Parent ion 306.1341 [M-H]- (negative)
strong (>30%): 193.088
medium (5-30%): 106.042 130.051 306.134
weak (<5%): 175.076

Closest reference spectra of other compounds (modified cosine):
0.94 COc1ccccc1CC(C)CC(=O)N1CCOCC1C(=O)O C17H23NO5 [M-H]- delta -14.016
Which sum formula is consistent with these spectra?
C16H21NO5
Resolved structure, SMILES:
COc1ccc(CCCC(=O)N2CCOCC2C(=O)O)cc1
Instrument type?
Bruker timsTOF Pro 2
Which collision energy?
stepped 20/40/60 eV
Collision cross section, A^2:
173.7
